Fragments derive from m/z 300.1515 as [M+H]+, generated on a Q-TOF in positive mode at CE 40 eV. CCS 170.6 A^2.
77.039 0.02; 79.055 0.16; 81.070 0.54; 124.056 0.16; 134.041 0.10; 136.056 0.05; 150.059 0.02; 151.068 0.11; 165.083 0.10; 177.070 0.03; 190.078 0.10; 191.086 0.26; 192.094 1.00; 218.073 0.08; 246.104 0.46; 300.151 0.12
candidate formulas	C9H20ClF2N7 (+1.8 ppm), C17H18FN3O (+2.8 ppm), C13H27Cl2NO2 (+7.8 ppm), C10H15F2N9 (+7.9 ppm); 24 CHNOPSFCl formulas within 10 ppm
formula	C17H18FN3O
fragments	246.104 C13H13FN3O+, 192.094 C10H11FN3+, 81.070 C6H9+
diagnostic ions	77.039 = phenyl
smiles	Cn1cnc(-c2ccc(F)cc2)c1NC(=O)C1CC=CCC1
name	N-[4-(4-fluorophenyl)-1-methyl-1H-imidazol-5-yl]cyclohex-3-ene-1-carboxamide
